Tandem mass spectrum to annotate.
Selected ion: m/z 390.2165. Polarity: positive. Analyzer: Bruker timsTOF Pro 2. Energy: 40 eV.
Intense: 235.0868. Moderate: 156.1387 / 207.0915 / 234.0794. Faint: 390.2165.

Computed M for [M+H]+: 390.2165 - 1.0073 = 389.2092
Mass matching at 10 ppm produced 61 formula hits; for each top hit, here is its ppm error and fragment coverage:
C11H32ClN9O2S +1.0 ppm, 100%
C10H32N9O3PS +1.5 ppm, 100%
C14H25F2N9O2 -1.8 ppm, 100%
C24H27N3O2 -2.8 ppm, 100%
Coverage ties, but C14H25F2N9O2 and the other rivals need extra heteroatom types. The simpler C24H27N3O2 is right (-2.8 ppm; RDBE 13).
Fragments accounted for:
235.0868 C15H11N2O+, loss of C9H17NO
234.0794 C15H10N2O+, loss of C9H18NO
207.0915 C14H11N2+, loss of C10H17NO2
156.1387 C9H18NO+, loss of C15H10N2O
Substructures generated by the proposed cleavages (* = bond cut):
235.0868 *C(=O)c1cc2ccccc2n1Cc1ccncc1
234.0794 *C(=O)c1cc2ccccc2n1Cc1ccncc1
207.0915 *c1cc2ccccc2n1Cc1ccncc1
156.1387 *N1CCC2(CCC2)C(CO)C1
So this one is (7-{1-[(pyridin-4-yl)methyl]-1H-indole-2-carbonyl}-7-azaspiro[3.5]nonan-5-yl)methanol, C24H27N3O2, with SMILES O=C(c1cc2ccccc2n1Cc1ccncc1)N1CCC2(CCC2)C(CO)C1.
